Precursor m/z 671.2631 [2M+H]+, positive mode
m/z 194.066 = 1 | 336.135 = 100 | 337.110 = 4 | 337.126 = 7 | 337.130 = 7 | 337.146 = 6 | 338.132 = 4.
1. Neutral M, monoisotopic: 335.1270
2. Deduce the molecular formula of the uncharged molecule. C19H17N3O3
3. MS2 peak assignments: 336.135 C19H18N3O3+
4. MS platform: Bruker timsTOF Pro 2
5. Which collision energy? 20 eV
6. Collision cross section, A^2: 276.2
